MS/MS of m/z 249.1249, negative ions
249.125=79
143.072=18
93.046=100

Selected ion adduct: [M-H]-. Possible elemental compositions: C13H18N2O3 (+1.7 ppm), C11H23O4P (-4.9 ppm), C13H18F4 (-9.1 ppm); 10 CHNOPSFCl formulas within 10 ppm. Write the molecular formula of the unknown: C13H18N2O3. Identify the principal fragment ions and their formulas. 143.072 C7H11O3-, 93.046 C5H5N2-. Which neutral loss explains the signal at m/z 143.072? C6H6N2. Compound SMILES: O=C(O)C(CNc1ccccn1)C1CCOCC1. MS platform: Bruker timsTOF Pro 2. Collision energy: 20 eV. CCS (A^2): 162.2.
